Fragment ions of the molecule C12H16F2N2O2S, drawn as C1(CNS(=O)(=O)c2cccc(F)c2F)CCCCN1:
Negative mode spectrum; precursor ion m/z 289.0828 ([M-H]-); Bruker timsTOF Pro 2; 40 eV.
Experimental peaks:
(63.962,0.09) "O2S-"
(93.014,0.20) "C6H2F-"
(95.030,0.55) "C6H4F-"
(113.021,1.00) "C6H3F2-"
(128.030,0.03)
(136.017,0.07)
(136.021,0.09)
(158.993,0.36) "C6H4FO2S-"
(176.983,0.06) "C6H3F2O2S-"
(205.116,0.02)
CCS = 163.4
